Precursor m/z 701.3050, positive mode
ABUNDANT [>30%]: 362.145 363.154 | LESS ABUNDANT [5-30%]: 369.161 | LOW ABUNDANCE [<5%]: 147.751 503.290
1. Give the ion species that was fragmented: [2M+Na]+
2. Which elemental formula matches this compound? C19H21N3O3
3. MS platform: Bruker timsTOF Pro 2
4. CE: 40 eV
5. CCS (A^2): 257.8
